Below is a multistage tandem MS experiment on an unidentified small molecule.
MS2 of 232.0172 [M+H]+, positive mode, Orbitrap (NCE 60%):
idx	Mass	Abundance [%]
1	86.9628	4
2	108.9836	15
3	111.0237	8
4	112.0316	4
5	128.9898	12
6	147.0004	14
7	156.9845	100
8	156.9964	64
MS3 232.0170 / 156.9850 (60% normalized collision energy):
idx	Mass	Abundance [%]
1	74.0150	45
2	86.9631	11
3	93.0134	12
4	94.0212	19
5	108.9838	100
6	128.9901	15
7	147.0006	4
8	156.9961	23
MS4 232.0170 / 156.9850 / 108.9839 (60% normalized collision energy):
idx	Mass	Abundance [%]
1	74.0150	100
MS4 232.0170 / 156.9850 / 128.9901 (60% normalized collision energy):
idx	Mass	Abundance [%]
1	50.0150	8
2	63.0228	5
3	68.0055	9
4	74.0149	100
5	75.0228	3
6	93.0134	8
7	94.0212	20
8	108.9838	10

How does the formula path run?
C9H8ClFNO3+, minus C2H5NO2 gives C7H3ClFO+, minus CHFO gives C6H2Cl+
C9H8ClFNO3+, minus C2H5NO2 gives C7H3ClFO+, minus CO gives C6H3ClF+
Q: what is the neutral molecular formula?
C9H7ClFNO3
Tentative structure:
O=C(O)CNC(=O)c1c(F)cccc1Cl
Exam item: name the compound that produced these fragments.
2-[(2-chloro-6-fluorophenyl)formamido]acetic acid
